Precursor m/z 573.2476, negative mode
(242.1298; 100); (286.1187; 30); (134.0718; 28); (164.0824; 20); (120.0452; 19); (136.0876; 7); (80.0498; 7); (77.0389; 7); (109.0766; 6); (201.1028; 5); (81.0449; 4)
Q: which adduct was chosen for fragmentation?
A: [2M-H]-
Q: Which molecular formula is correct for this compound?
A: C15H17N3O3
Q: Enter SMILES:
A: n1(C)cc(CCCNC(=O)c2cccc(C(=O)O)c2)cn1
Q: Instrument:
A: Bruker timsTOF Pro 2
Q: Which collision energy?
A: 60 eV
Q: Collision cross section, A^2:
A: 250.1
